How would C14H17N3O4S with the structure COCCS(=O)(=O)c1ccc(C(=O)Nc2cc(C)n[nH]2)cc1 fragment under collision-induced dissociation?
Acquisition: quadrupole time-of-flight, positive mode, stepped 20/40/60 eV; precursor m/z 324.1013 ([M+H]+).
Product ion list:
High: 183.0799 306.0915 [C14H16N3O3S+] 324.1017 [C14H18N3O4S+]
Mid: 77.0386 [C6H5+] 104.0259 [C5H2N3+] 105.0336 [C7H5O+] 121.0288 171.0792 199.0745 200.0820 [C11H10N3O+] 201.0899 227.0374 [C10H11O4S+] 248.0493 [C11H10N3O2S+] 274.0645 [C13H12N3O2S+]
Low: 76.0305 [C6H4+] 115.0419
Ion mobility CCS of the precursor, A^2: 183.7
